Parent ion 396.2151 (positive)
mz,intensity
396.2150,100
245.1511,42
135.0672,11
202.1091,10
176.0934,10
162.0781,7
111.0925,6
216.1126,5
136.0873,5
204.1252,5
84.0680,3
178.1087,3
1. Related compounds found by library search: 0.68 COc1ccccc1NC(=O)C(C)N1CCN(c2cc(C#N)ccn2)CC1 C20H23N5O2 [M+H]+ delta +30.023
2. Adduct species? [M+H]+
3. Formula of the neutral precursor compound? C20H25N7O2
4. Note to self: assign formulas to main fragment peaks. 245.1511 C12H17N6+; 202.1091 C10H12N5+; 176.0934 C8H10N5+; 162.0781 C7H8N5+; 135.0672 C6H7N4+
5. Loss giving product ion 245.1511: C8H9NO2
6. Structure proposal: COc1ccccc1NC(=O)C(C)N1CCN(c2ccc3nnc(C)n3n2)CC1
7. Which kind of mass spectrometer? Bruker timsTOF Pro 2
8. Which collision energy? 20/40/60 eV combined
9. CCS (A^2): 190.1
